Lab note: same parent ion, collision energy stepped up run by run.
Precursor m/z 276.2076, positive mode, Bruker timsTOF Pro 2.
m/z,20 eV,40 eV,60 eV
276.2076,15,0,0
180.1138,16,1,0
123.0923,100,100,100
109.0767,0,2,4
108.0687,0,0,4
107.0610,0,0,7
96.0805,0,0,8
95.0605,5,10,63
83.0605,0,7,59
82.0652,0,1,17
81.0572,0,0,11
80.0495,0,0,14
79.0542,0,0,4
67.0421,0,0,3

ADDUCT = [M+H]+
FORMULA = C16H25N3O
SMILES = Cn1cc(C(C)(C)C(=O)N2CC(C)(C)C2C2CC2)cn1
